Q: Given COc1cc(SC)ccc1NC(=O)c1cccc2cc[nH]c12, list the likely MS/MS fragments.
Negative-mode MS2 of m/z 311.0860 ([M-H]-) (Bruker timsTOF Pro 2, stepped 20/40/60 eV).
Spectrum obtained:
110.007	5
138.002	78
164.989	4
219.056	2	C14H7N2O-
221.072	4	C14H9N2O-
233.072	3	C15H9N2O-
237.049	2	C14H9N2S-
247.052	2	C15H7N2O2-
253.044	5	C14H9N2OS-
264.037	9	C15H8N2OS-
265.044	8	C15H9N2OS-
279.060	32	C16H11N2OS-
281.040	43	C15H9N2O2S-
296.063	47	C16H12N2O2S-
311.086	100	C17H15N2O2S-
